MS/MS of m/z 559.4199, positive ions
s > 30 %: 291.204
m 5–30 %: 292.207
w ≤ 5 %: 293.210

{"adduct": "[2M+Na]+", "neutral_mass": "268.2151", "formula": "C15H28N2O2", "fragments": "291.204 C15H28N2NaO2+", "rdbe": "3", "instrument": "Bruker timsTOF Pro 2", "collision_energy": "20 eV", "ccs": "243.6"}
